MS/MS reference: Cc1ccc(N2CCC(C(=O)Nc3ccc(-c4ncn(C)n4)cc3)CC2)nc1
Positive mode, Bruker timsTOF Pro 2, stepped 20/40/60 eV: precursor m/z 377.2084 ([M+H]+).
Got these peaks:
[203.1186 999 / 377.2091 790 / 121.0766 789 / 175.1236 308 / 147.0921 200 / 92.0499 148 / 173.1078 133 / 185.1081 99 / 109.0763 87 / 175.0944 68 / 173.0831 48 / 159.0924 39 / 146.0842 24 / 133.0763 22 / 170.0845 21 / 145.0765 20 / 94.0651 20]
CCS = 196.2
